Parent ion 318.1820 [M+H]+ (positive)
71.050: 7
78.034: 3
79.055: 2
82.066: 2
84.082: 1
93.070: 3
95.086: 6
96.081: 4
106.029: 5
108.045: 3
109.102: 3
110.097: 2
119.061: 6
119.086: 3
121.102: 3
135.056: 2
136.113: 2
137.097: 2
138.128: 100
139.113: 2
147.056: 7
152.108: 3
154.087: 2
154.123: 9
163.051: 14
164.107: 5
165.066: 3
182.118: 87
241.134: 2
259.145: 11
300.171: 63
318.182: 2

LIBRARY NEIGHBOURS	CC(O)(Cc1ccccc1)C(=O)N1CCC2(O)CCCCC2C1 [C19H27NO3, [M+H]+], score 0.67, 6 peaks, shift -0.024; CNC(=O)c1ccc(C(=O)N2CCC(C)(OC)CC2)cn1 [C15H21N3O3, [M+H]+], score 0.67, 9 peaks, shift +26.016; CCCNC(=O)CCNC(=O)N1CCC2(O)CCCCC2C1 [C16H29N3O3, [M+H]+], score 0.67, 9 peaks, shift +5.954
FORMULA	C17H23N3O3
PRECURSOR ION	C17H24N3O3+
FRAGMENTS	300.171 C17H22N3O2+; 259.145 C15H19N2O2+; 182.118 C10H16NO2+; 163.051 C8H7N2O2+; 138.128 C9H16N+
RDBE	8
GROUPS	amide, pyridine, piperidine
SMILES	CNC(=O)c1ccc(C(=O)N2CCC(C3CCCO3)CC2)cn1
INSTRUMENT	Bruker timsTOF Pro 2
COLLISION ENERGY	40 eV
CCS	185.4
